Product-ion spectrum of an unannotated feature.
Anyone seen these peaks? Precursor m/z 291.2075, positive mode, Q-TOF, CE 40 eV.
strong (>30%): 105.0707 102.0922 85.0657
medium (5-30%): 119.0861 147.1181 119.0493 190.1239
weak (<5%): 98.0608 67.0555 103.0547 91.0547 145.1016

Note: [M+H]+ assumed; M = 291.2075 - 1.0073 = 290.2002 Da.
10 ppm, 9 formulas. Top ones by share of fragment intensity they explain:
C14H27FN2O3 -1.2 ppm, 40%
C17H26N2O2 +2.7 ppm, 100%
C10H23FN8O +8.1 ppm, 46%
C14H30N2O2S -8.9 ppm, 40%
The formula C17H26N2O2 best accounts for the observed fragments, at +2.7 ppm and RDBE 6.
Main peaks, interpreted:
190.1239 C12H16NO+, loss of C5H11NO
147.1181 C11H15+, loss of C6H12N2O2
119.0861 C9H11+, loss of C8H16N2O2
102.0922 C5H12NO+, loss of C12H15NO
98.0608 C5H8NO+, loss of C12H19NO
85.0657 C5H9O+, loss of C12H18N2O
67.0555 C5H7+, loss of C12H20N2O2
Bond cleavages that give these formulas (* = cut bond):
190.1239 *C(=O)NCC(C)(C)c1ccc(C)cc1
147.1181 *CC(C)(C)c1ccc(C)cc1
102.0922 *NC1CCOCC1
98.0608 *NC1CCOCC1
Record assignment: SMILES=Cc1ccc(C(C)(C)CNC(=O)NC2CCOCC2)cc1; formula=C17H26N2O2
